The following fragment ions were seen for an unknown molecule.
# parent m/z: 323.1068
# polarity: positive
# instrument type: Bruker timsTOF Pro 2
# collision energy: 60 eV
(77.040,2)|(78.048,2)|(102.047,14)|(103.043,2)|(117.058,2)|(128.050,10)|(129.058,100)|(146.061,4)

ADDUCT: [M+H]+
FORMULA: C15H18N2O4S
GROUPS: alcohol, methoxy, sulfonamide, benzene ring, pyridine, pyrrolidine
SMILES: COC1CC(CO)N(S(=O)(=O)c2cccc3ncccc23)C1
